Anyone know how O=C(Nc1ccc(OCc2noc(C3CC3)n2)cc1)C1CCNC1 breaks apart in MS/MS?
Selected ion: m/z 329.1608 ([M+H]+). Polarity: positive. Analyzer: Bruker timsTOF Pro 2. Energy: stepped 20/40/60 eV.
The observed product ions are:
# Mass;rel. int.
329.1615;1.00
98.0602;0.82
70.0652;0.32
244.1087;0.24
232.1083;0.18
300.1338;0.16
164.0822;0.11
69.0337;0.10
187.0872;0.06
123.0557;0.06
243.1241;0.05
68.0495;0.05
